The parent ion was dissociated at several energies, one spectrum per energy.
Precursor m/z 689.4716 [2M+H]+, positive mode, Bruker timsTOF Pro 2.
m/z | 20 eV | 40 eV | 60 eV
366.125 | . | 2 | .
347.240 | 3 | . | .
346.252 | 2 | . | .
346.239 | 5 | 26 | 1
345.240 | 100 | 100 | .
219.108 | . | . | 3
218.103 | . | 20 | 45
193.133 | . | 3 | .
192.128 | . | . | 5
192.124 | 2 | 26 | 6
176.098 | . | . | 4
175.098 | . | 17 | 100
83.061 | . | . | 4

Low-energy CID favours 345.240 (C18H29N6O+), whereas high-energy CID favours 175.098 (C9H11N4+).
Product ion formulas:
345.240 C18H29N6O+; 218.103 C10H12N5O+; 192.124 C9H14N5+; 175.098 C9H11N4+
Neutral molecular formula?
C18H28N6O
Proposed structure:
Cn1ccnc1C(NC(=O)NC1(C)C(C)(C)C1(C)C)c1nccn1C
